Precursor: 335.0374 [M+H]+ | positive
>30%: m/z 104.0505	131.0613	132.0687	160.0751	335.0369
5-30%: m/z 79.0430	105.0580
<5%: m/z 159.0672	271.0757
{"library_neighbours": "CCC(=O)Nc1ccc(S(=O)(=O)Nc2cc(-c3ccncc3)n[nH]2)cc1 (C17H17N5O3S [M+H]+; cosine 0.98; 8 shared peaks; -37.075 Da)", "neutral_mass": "334.0291", "formula": "C14H11ClN4O2S", "fragments": "79.0430 C5H5N+", "smiles": "O=S(=O)(Nc1cc(-c2ccncc2)n[nH]1)c1ccccc1Cl", "instrument": "Bruker timsTOF Pro 2", "collision_energy": "stepped 20/40/60 eV", "ccs": "178.4"}
